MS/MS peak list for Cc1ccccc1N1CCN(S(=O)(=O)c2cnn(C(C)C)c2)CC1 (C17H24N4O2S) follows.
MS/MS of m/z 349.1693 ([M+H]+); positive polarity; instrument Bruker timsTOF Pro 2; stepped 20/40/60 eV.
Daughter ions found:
91.055 / 3% <C7H7+>, 118.066 / 5% <C8H8N+>, 119.073 / 3% <C8H9N+>, 134.097 / 100% <C9H12N+>, 175.123 / 5% <C11H15N2+>, 176.131 / 10% <C11H16N2+>, 349.170 / 47% <C17H25N4O2S+>
CCS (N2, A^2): 183.7
